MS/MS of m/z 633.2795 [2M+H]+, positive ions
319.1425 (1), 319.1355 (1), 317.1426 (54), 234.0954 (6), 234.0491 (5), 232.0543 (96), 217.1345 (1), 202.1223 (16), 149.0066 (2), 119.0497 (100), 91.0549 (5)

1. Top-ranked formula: C16H20N4OS
2. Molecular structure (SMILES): Cc1nsc(NCc2cccc(C(=O)N3CCCCC3)c2)n1
3. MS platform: Bruker timsTOF Pro 2
4. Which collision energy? 60 eV
5. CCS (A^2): 230.8
